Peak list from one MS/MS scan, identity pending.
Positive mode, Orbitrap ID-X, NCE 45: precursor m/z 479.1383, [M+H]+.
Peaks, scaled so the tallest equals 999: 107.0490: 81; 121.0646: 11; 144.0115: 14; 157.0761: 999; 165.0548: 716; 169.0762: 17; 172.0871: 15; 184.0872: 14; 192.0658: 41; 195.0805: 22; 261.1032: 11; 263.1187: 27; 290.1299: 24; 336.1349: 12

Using [M+H]+, the arithmetic 479.1383 - 1.0073 gives 478.1310 Da for M.
Taking C24H22N4O5S from the 200 candidates at 5 ppm (-0.1 ppm error, RDBE 16).
How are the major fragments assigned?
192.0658 C10H10NO3+, loss of C14H13N3O2S
165.0548 C9H9O3+, loss of C15H14N4O2S
157.0761 C10H9N2+, loss of C14H14N2O5S
107.0490 C7H7O+, loss of C17H16N4O4S
Annotation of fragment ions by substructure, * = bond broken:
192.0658 *CN(*)Cc1cccc(OCC(=O)O)c1
165.0548 *Cc1cccc(OCC(=O)O)c1
157.0761 *Cc1ccc(-n2cccn2)cc1
Into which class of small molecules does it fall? Organoheterocyclic compounds > Azoles > Pyrazoles
Conclusion: Taprenepag, C24H22N4O5S, O=C(O)COc1cccc(CN(Cc2ccc(-n3cccn3)cc2)S(=O)(=O)c2cccnc2)c1.
